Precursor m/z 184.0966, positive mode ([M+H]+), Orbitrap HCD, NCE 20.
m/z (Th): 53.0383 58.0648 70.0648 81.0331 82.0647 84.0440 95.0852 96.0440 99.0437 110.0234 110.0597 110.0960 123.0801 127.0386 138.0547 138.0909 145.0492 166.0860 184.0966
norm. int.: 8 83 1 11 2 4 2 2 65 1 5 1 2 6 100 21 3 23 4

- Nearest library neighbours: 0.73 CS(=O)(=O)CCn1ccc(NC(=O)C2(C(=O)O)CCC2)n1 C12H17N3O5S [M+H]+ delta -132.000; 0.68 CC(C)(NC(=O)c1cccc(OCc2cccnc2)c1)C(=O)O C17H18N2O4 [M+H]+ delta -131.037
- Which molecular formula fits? C9H13NO3
- Assign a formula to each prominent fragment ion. 138.0547 C7H8NO2+, 99.0437 C5H7O2+, 58.0648 C3H8N+
- Notes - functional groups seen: carboxylic acid; amide
- Output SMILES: C1(NC(=O)C2(C(=O)O)CCC2)CC1
